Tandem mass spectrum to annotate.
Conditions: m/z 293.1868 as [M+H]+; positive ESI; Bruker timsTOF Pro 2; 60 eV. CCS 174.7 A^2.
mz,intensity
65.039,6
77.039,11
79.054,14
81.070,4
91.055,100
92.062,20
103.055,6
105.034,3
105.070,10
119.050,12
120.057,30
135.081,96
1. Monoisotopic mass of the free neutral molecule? 292.1787
2. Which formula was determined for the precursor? C16H25N2O3+
3. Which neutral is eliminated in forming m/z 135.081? C7H14N2O2
4. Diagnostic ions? 91.055 = benzyl/tropylium, 77.039 = phenyl
5. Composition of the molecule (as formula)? C16H24N2O3
6. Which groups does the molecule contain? alcohol, methoxy, urea, benzene ring, pyrrolidine
7. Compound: (3S,4S)-3-(hydroxymethyl)-N-[(4-methoxy-3-methylphenyl)methyl]-4-methylpyrrolidine-1-carboxamide
8. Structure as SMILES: COc1ccc(CNC(=O)N2CC(C)C(CO)C2)cc1C
